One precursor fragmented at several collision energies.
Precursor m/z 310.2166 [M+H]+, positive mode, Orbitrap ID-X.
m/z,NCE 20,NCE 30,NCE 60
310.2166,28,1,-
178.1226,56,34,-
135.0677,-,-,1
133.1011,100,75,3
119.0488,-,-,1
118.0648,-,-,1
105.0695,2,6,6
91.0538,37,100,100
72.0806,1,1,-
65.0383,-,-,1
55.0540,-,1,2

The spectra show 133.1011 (C10H13+) as the strongest signal at low energy, with 91.0538 (C7H7+) taking its place at high energy.
Question: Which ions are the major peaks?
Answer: 178.1226 C11H16NO+; 133.1011 C10H13+; 91.0538 C7H7+
Question: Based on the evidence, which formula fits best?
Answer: C21H27NO
Question: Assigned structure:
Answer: CC(C)C(NC(=O)C(c1ccccc1)C(C)C)c1ccccc1
Question: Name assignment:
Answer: 3-methyl-N-(2-methyl-1-phenylpropyl)-2-phenylbutanamide
